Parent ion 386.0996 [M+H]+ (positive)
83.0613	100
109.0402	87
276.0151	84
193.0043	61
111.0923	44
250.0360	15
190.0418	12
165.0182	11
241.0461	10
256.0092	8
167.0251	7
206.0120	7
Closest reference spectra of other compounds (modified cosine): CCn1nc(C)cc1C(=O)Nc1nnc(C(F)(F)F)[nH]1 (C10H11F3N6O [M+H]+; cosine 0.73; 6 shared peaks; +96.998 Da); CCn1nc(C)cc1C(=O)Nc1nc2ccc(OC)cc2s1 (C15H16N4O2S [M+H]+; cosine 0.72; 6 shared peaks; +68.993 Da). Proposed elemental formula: C16H15ClF3N5O. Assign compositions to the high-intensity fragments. 276.0151 C10H6ClF3N3O+; 250.0360 C9H8ClF3N3+; 111.0923 C6H11N2+; 109.0402 C5H5N2O+; 83.0613 C4H7N2+. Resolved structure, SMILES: FC(F)(F)Cn1c(NC(=O)c2cc(C)nn2CC)nc2c(Cl)cccc21. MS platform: Bruker timsTOF Pro 2. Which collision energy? 60 eV. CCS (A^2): 186.8.
